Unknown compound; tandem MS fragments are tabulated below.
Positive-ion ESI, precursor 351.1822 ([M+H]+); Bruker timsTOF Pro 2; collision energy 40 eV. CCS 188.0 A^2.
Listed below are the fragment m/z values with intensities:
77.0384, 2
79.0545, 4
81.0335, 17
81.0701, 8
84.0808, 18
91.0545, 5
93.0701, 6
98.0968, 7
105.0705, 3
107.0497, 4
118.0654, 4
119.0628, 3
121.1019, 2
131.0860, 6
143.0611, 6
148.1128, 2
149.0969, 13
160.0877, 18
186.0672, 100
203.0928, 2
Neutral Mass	350.1743
Diagnostic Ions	84.0808 = tetrahydropyridinium (piperidine type)
Formula	C20H22N4O2
Groups	urea, benzene ring, piperidine, furan, pyrazole
Smiles	CC1CCN(C(=O)Nc2ccn(-c3ccccc3)n2)C(c2ccco2)C1
Name	2-(furan-2-yl)-4-methyl-N-(1-phenyl-1H-pyrazol-3-yl)piperidine-1-carboxamide
